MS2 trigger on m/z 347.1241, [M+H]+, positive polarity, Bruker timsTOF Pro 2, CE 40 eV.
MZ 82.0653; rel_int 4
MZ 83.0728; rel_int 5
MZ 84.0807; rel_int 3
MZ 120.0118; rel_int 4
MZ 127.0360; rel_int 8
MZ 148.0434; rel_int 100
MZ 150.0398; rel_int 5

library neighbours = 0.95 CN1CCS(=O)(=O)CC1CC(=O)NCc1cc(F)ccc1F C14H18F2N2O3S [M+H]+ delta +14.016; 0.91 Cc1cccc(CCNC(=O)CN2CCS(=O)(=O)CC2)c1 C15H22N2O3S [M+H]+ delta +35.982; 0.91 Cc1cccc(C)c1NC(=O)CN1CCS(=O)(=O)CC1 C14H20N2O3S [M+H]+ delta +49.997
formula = C15H20F2N2O3S
smiles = CN(Cc1ccc(F)cc1F)C(=O)CC1CS(=O)(=O)CCN1C
